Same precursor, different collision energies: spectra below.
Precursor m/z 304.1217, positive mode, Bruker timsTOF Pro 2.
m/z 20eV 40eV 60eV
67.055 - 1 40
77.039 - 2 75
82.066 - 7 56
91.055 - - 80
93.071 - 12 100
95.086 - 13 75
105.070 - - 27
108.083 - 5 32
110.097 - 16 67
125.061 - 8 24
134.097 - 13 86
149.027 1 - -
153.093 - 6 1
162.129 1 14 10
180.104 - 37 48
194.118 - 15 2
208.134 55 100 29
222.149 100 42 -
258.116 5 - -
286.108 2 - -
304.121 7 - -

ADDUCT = [M+H]+
FRAGMENTS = 125.061 C7H9O2+, 110.097 C7H12N+, 105.070 C8H9+, 95.086 C7H11+, 93.071 C7H9+, 91.055 C7H7+, 82.066 C5H8N+, 77.039 C6H5+
FORMULA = C13H21NO5S
SMILES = COCC1(S(=O)(=O)N2CCC3(C(=O)O)CCCC23)CC1
